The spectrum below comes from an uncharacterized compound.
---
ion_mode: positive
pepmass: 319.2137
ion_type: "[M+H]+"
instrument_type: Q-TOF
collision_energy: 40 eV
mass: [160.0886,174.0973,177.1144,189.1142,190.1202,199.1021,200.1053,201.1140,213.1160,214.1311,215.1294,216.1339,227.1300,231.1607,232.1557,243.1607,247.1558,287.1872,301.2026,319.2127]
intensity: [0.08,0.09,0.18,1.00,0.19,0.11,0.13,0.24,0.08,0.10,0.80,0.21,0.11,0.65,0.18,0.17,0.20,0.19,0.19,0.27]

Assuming [M+H]+, what neutral mass results? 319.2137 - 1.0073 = 318.2064 Da.
Accurate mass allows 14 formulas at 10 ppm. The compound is C17H26N4O2 (+2.7 ppm, 7 rings plus double bonds).
Main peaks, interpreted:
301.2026 C17H25N4O+, loss of water (H2O)
287.1872 C16H23N4O+, loss of methanol (CH4O)
247.1558 C13H19N4O+, loss of C4H8O
231.1607 C13H19N4+, loss of C4H8O2
215.1294 C12H15N4+, loss of C5H12O2
201.1140 C11H13N4+, loss of C6H14O2
189.1142 C10H13N4+, loss of C7H14O2
Final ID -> CCc1nnc(N2CC(COC)OC(C)(C)C2)c(C#N)c1CC | C17H26N4O2
